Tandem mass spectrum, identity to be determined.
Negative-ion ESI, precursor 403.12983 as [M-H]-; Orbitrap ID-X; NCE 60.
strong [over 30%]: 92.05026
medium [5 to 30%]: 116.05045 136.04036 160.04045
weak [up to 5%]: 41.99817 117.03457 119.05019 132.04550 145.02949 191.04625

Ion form [M-H]-; neutral M computed as 403.12983 + 1.0073 = 404.1371.
Against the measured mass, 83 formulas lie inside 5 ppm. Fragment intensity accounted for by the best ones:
C23H20N2O5 -0.3 ppm, 100%
C13H18F2N8O5 +0.7 ppm, 100%
C15H24N4O7S +1.3 ppm, 100%
C18H21ClN6O3 +1.8 ppm, 100%
C16H20N8O3S -2.0 ppm, 100%
Parsimony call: C23H20N2O5 (-0.3 ppm, RDBE 15) beats C13H18F2N8O5, which covers the fragments equally but needs more heteroatom kinds.
Identify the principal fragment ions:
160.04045 C9H6NO2-, loss of C14H13NO3
145.02949 C9H5O2-, loss of C14H14N2O3
136.04036 C7H6NO2-, loss of C16H13NO3
116.05045 C8H6N-, loss of C15H13NO5
92.05026 C6H6N-, loss of C17H13NO5
For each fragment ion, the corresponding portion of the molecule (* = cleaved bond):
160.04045 *C(=O)C(*)NC(=O)c1ccccc1
145.02949 *C(=O)C(*)Cc1ccc(O)cc1
136.04036 *Nc1ccc(C(=O)O)cc1
92.05026 *Nc1ccc(*)cc1
The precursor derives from bentiromide (C23H20N2O5), SMILES O=C(O)c1ccc(NC(=O)C(Cc2ccc(O)cc2)NC(=O)c2ccccc2)cc1.
